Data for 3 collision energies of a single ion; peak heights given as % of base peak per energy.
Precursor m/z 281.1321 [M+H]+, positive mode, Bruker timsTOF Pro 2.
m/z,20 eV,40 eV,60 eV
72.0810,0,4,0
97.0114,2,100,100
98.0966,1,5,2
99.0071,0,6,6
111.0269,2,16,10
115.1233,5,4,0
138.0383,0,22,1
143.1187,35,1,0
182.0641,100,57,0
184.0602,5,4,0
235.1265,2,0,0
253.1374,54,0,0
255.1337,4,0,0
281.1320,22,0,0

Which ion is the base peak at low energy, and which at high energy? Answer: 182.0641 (C9H12NOS+) and 97.0114 (C5H5S+), respectively.
1. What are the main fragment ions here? 253.1374 C13H21N2OS+, 182.0641 C9H12NOS+, 143.1187 C7H15N2O+, 138.0383 C7H8NS+, 111.0269 C6H7S+, 97.0114 C5H5S+
2. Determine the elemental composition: C14H20N2O2S
3. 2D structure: CC(C)C1C(=O)NCCN1C(=O)CCc1ccsc1
